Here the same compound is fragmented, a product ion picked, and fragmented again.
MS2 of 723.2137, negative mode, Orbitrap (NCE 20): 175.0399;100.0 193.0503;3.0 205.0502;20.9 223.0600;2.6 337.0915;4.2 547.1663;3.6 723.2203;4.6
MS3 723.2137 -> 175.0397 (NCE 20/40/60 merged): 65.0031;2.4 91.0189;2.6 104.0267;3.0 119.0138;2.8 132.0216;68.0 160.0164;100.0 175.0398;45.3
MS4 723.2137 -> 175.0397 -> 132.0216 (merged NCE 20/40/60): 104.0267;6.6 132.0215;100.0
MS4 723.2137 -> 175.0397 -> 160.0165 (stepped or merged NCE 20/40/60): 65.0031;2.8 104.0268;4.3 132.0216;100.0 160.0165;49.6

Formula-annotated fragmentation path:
C33H39O18- -(C23H32O15)-> C10H7O3- -(C2H3O)-> C8H4O2-
C33H39O18- -(C23H32O15)-> C10H7O3- -(CH3)-> C9H4O3-
Question: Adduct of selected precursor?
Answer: [M-H]-
Question: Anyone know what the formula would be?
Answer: C33H40O18
Question: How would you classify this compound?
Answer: Cinnamic acids and derivatives / Hydroxycinnamic acids and derivatives
Question: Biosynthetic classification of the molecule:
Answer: Shikimates and Phenylpropanoids; Phenylpropanoids (C6-C3); Cinnamic acids and derivatives
Question: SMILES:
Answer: c1(OC)cc(C=CC(=O)OC2C(OC(=O)C=Cc3cc(OC)c(O)c(OC)c3)OC(COC3OC(CO)C(O)C(O)C3O)C(O)C2O)ccc1O
Question: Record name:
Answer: 1-Sinapoyl-2-feruloylgentiobiose
Question: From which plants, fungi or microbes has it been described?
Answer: Brassica oleracea
